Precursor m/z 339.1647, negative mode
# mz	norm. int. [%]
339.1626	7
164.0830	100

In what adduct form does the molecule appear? [M-H]-
Determine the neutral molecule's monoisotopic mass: 340.1711
Anyone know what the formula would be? C16H22F2N4O2
SMILES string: CN(C)C(=O)c1ccnc(NC(=O)NCCC2CCC(F)(F)C2)c1
Name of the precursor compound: 2-({[2-(3,3-difluorocyclopentyl)ethyl]carbamoyl}amino)-N,N-dimethylpyridine-4-carboxamide
Which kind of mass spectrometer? Bruker timsTOF Pro 2
Energy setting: 20 eV
Collision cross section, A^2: 185.9
